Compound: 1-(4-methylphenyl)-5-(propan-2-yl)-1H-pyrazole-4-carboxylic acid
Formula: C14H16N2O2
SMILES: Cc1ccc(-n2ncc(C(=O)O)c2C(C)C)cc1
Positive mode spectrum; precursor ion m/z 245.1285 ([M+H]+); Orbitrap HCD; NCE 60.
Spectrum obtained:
strong (>30%): 91.0538 105.0695 109.0644 117.0570 118.0648 130.0648 132.0804 157.0757 158.0596 159.0913 185.0707 185.1071
medium (5-30%): 41.0384 103.0538 142.0522 211.0863
